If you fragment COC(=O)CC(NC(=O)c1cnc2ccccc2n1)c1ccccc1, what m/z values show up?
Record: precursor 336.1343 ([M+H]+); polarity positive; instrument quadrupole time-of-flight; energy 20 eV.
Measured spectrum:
121.065/100[C8H9O+] 129.045/4[C8H5N2+] 131.049/8[C9H7O+] 131.061/21[C8H7N2+]
146.060/2[C9H8NO+] 157.041/8[C9H5N2O+] 159.056/6[C9H7N2O+] 163.076/6[C10H11O2+]
174.067/65[C9H8N3O+] 178.087/61[C10H12NO2+] 262.098/16[C16H12N3O+] 336.135/89[C19H18N3O3+]
